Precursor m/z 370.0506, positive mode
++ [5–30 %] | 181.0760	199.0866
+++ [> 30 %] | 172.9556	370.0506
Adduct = [M+H]+
Neutral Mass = 369.0436
Candidate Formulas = C10H8F5N7OS (+0.6 ppm), C19H13Cl2N3O (-0.7 ppm), C9H19Cl2F2N5S2 (+1.7 ppm), C10H16F4NO5PS (+2.8 ppm); 77 CHNOPSFCl formulas within 5 ppm
Formula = C19H13Cl2N3O
Fragments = 181.0760 C12H9N2+; 172.9556 C7H3Cl2O+
Smiles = O=C(NN=C(c1ccccc1)c1cccnc1)c1ccc(Cl)cc1Cl
Instrument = Orbitrap ID-X
Collision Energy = NCE 20
